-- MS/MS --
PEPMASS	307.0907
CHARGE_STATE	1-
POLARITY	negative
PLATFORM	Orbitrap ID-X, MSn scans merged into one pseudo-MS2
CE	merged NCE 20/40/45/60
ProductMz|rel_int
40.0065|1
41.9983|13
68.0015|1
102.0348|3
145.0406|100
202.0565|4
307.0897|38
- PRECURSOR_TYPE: [M-H]-
- Neutral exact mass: 308.0983
- Ion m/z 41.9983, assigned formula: CNO-
- Fingerprint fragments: 41.9983 = cyanate
- Which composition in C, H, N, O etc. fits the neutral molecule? C18H16N2OS
- DBE: 12
- Please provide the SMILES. Cc1cc(C)ccc1-c1csc(NC(=O)c2ccccc2)n1
- Compound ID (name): INH1
